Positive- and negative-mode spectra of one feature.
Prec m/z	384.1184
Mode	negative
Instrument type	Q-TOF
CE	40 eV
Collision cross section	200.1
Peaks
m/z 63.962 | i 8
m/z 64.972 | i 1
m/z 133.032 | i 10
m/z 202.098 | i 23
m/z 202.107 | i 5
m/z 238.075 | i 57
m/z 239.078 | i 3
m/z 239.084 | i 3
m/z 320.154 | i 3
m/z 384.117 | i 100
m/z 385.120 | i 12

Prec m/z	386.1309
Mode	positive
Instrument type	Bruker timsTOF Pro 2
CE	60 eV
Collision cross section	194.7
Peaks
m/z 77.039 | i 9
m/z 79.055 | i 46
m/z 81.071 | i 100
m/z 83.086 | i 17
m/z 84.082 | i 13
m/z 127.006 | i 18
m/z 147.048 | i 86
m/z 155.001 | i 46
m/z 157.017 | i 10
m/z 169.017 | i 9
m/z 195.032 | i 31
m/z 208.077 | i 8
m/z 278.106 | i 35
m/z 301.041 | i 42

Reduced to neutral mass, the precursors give 385.1257 from 384.1184 as [M-H]-, 385.1236 from 386.1309 as [M+H]+.
{"formula": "C17H24ClN3O3S", "fragments": "from the [M+H]+ precursor, 301.041 C12H14ClN2O3S+, 155.001 C6H4ClN2O+, 147.048 C6H11O2S+, 81.071 C6H9+, 79.055 C6H7+", "smiles": "O=C(c1cnc(NCC2CCCS(=O)(=O)C2)c(Cl)c1)N1CCCCC1"}
